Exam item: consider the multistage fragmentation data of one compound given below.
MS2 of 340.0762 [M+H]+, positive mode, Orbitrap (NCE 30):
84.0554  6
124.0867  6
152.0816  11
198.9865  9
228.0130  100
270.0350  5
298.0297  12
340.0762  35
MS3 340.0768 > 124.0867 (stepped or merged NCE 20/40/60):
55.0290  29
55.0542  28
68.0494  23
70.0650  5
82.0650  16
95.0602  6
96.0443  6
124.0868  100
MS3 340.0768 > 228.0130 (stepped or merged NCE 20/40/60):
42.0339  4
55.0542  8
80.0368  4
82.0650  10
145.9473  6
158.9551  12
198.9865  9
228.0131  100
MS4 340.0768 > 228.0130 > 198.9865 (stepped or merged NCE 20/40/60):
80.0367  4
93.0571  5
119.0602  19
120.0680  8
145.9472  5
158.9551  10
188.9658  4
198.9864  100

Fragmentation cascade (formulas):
C13H19BrN5O+ -(C7H9BrN2O)-> C6H10N3+
C13H19BrN5O+ -(C5H8N2O)-> C8H11BrN3+ -(CH3N)-> C7H8BrN2+
{"formula": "C13H18BrN5O", "smiles": "C1C(Cn2cc(Br)cn2)CN1Cc1nc(C(C)C)no1"}
